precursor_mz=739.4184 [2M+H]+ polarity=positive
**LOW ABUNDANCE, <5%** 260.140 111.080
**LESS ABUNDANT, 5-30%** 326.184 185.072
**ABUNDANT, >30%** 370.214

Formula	C21H27N3O3
Precursor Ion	C42H55N6O6+
Fragments	370.214 C21H28N3O3+; 185.072 C11H9N2O+
Groups	amide, benzene ring, morpholine, pyrazole
Smiles	Cc1cc(C(=O)N2CC(C)OC3(CCOC(C)C3)C2)ccc1-n1cccn1
Name	2,8-dimethyl-4-[3-methyl-4-(1H-pyrazol-1-yl)benzoyl]-1,9-dioxa-4-azaspiro[5.5]undecane
Instrument	Bruker timsTOF Pro 2
Collision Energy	40 eV
Ccs	278.0
